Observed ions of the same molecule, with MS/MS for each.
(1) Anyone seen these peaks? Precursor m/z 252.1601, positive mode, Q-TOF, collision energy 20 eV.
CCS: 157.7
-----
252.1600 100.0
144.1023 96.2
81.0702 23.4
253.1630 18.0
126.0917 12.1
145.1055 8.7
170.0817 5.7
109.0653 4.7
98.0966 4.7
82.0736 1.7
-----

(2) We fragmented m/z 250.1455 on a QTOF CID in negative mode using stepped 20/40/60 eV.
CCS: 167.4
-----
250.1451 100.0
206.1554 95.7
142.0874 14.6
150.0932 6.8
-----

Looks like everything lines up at 251.1528 from 252.1601 as [M+H]+, 251.1528 from 250.1455 as [M-H]- neutral.
{"formula": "C14H21NO3", "fragments": "from the [M-H]- precursor, 206.1554 C13H20NO-, 150.0932 C9H12NO-, 142.0874 C7H12NO2-", "smiles": "CC1CCC(C(=O)O)CN1C(=O)C1CC=CCC1"}
